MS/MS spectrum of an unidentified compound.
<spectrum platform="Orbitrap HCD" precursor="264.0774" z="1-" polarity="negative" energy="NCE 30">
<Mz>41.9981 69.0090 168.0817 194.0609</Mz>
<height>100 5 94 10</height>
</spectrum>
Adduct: [M-H]-
Formula: C15H11N3O2
Smiles: N#CC(=NO)C(=O)Nc1ccc(-c2ccccc2)cc1
Name: DHODH-IN-11
